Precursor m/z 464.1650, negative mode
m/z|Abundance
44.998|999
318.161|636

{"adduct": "[M+HCOO]-", "candidate_formulas": "C24H25N3O2S (+0.1 ppm), C19H26ClN7S (+2.2 ppm), C29H22FNO (-4.2 ppm); 75 CHNOPSFCl formulas within 5 ppm", "formula": "C24H25N3O2S", "precursor_ion": "C25H26N3O4S-", "groups": "amide, thioether, benzene ring, pyrimidine", "smiles": "Cc1cnc2n(c1=O)C(CC(=O)NCCC(c1ccccc1)c1ccccc1)CS2", "instrument": "Orbitrap ID-X", "collision_energy": "20% (normalized)"}
